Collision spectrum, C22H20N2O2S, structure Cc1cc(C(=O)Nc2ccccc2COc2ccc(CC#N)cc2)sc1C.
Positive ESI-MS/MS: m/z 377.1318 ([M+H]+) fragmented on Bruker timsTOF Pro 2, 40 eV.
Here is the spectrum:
idx|m/z (Th)|I(rel) [%]
1|132.045|100.0
2|139.022|50.7
3|182.097|7.3
4|196.076|9.2
5|210.092|19.6
6|211.099|12.3
7|229.056|7.7
8|244.080|7.3
CCS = 187.5
